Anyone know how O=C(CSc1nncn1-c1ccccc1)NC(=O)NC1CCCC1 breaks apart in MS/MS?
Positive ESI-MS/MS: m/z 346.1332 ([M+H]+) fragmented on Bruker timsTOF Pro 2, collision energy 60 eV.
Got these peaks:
101.036:21% (C3H5N2O2+) | 104.050:13% | 128.050:25% | 129.046:15% (C8H5N2+) | 131.061:19% | 132.069:19% | 136.023:100% | 146.072:19% (C8H8N3+) | 157.065:16% | 163.034:13% | 176.029:88% (C8H6N3S+) | 190.044:45% (C9H8N3S+).
